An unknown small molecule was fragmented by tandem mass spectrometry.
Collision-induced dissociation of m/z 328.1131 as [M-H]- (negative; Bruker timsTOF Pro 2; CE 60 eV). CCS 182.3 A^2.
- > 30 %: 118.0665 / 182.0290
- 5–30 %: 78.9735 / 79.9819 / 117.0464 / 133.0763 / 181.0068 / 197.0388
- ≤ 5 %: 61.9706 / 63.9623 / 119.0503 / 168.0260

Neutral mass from [M-H]-: 328.1131 + 1.0073 = 329.1204 Da.
54 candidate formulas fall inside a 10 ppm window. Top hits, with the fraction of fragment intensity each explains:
C14H20FN3O3S -1.7 ppm, 99%
C17H19N3O2S +1.8 ppm, 100%
C15H24NO3PS -3.3 ppm, 100%
C18H20NO3P +7.0 ppm, 97%
Equal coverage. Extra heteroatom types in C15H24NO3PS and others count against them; C17H19N3O2S stands (+1.8 ppm, RDBE 10).
How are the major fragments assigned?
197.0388 C8H9N2O2S-, loss of C9H9N
182.0290 C8H8NO2S-, loss of C9H10N2
133.0763 C8H9N2-, loss of C9H9NO2S
118.0665 C8H8N-, loss of C9H10N2O2S
79.9819 H2NO2S-, loss of C17H16N2
78.9735 HNO2S-, loss of C17H17N2
Pretty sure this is c1cc(C#N)ccc1CN(C)C(C)c1cccc(S(N)(=O)=O)c1 - formula checks out as C17H19N3O2S.
